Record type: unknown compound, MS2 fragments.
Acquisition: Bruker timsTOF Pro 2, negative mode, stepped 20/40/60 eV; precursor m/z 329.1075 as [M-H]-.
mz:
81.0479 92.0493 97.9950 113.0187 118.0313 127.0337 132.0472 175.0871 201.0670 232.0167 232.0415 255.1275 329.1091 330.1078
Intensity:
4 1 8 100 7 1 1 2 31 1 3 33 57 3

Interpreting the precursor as [M-H]- gives M = 329.1075 + 1.0073, i.e. 330.1148 Da.
Formula: C16H18N4O2S, -0.8 ppm, RDBE 10 (one of 65 candidates at 10 ppm).
My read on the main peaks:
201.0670 C11H9N2O2-, loss of C5H8N2S
118.0313 C7H4NO-, loss of C9H13N3OS
113.0187 C4H5N2S-, loss of C12H12N2O2
97.9950 C3H2N2S-, loss of C13H15N2O2
Suggested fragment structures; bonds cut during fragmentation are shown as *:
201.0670 *C(=O)Nc1cccc(C(=O)NC2CC2)c1
113.0187 *Sc1nccn1C
97.9950 *Sc1nccn1*
The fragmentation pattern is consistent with C1CC1NC(=O)c1cccc(NC(=O)CSc2nccn2C)c1, formula C16H18N4O2S.
